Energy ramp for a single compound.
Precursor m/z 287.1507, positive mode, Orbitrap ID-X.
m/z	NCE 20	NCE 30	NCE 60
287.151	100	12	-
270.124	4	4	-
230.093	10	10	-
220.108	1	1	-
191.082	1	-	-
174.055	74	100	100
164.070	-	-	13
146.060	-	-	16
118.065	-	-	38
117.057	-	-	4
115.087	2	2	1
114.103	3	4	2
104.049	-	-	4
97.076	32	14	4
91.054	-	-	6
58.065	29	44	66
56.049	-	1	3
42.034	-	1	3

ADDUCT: [M+H]+
FORMULA: C15H18N4O2
SMILES: CNC(C)Cc1noc(-c2ccc3c(c2)CCC(=O)N3)n1
NAME: 6-{3-[2-(methylamino)propyl]-1,2,4-oxadiazol-5-yl}-1,2,3,4-tetrahydroquinolin-2-one
